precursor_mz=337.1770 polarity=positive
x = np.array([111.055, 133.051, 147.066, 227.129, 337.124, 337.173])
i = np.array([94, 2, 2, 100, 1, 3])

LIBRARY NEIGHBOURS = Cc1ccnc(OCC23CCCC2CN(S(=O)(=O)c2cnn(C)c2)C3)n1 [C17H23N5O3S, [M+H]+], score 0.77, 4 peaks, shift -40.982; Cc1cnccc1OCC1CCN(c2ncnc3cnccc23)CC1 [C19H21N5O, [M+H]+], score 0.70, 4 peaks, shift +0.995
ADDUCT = [M+H]+
CANDIDATE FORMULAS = C10H21F5N6O (+0.1 ppm), C18H20N6O (-0.4 ppm), C18H28N2S2 (+1.0 ppm), C16H29ClO5 (-1.9 ppm), C15H29FN2OS2 (-2.4 ppm); 20 CHNOPSFCl formulas within 5 ppm
FORMULA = C18H20N6O
PRECURSOR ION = C18H21N6O+
FRAGMENTS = 227.129 C13H15N4+, 111.055 C5H7N2O+
RDBE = 12
GROUPS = nitrile; pyrrolidine; pyrimidine
SMILES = C1C2CCCC2(COc2nccc(C)n2)CN1c1nccc(C#N)n1
INSTRUMENT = Orbitrap ID-X
COLLISION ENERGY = NCE 20%
